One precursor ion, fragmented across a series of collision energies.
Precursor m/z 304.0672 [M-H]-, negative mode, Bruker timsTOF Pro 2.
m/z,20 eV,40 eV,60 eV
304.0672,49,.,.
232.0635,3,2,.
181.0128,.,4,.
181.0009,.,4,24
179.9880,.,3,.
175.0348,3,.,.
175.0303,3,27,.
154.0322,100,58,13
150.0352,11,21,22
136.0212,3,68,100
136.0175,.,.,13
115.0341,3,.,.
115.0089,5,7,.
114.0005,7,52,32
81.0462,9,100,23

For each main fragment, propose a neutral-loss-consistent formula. 136.0212 C7H3FNO-. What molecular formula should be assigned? C13H12FN5OS. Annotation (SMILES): o1c(CSc2nnc(N)n2C2CC2)nc2cc(F)ccc12.
